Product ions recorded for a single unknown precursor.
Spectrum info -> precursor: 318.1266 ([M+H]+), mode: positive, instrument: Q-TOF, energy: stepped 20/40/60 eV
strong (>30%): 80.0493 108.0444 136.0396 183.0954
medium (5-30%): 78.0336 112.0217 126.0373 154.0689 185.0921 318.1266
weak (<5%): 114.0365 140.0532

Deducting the [M+H]+ adduct from the precursor gives 318.1266 - 1.0073 = 317.1193 Da.
With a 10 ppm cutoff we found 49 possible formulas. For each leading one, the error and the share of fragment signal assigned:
C15H21ClFNO3 -0.2 ppm, 87%
C16H19N3O2S -1.5 ppm, 98%
C9H16FN9OS +3.4 ppm, 98%
C13H20FN3O3S -5.1 ppm, 99%
Equal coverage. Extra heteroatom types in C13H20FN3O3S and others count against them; C16H19N3O2S stands (-1.5 ppm, RDBE 9).
The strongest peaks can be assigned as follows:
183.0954 C9H15N2S+, loss of C7H5NO2
154.0689 C8H12NS+, loss of C8H8N2O2
136.0396 C7H6NO2+, loss of C9H14N2S
126.0373 C6H8NS+, loss of C10H12N2O2
112.0217 C5H6NS+, loss of C11H14N2O2
108.0444 C6H6NO+, loss of C10H14N2OS
80.0493 C5H6N+, loss of C11H14N2O2S
78.0336 C5H4N+, loss of C11H16N2O2S
All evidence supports C16H19N3O2S with the connectivity Cc1csc(C2CCCN(C(=O)Cn3ccccc3=O)C2)n1.
